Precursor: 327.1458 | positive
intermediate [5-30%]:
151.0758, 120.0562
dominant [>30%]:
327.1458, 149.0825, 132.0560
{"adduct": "[M+H]+", "candidate_formulas": "C11H24Cl2N6O (-1.0 ppm), C17H18N4O3 (+1.9 ppm), C16H23ClN2O3 (-3.7 ppm), C9H22N6O5S (+3.9 ppm), C12H18F4N4O2 (+5.9 ppm); 45 CHNOPSFCl formulas within 10 ppm", "formula": "C17H18N4O3", "precursor_ion": "C17H19N4O3+", "rdbe": "11", "smiles": "COc1ccc(CC(=O)NCc2nnc3ccccn23)cc1OC", "instrument": "Bruker timsTOF Pro 2", "collision_energy": "20 eV", "ccs": "169.8"}
